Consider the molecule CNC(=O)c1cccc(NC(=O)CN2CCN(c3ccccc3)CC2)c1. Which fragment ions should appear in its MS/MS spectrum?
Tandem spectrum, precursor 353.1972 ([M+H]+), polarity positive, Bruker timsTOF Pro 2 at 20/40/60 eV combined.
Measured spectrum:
353.198 999 C20H25N4O2+
175.124 970 C11H15N2+
132.082 555 C9H10N+
104.050 294 C7H6N+
70.066 264 C4H8N+
160.100 253 C10H12N2+
77.039 97 C6H5+
120.082 58 C8H10N+
117.058 30 C8H7N+
159.093 29 C10H11N2+
173.108 28 C11H13N2+
145.077 27 C9H9N2+
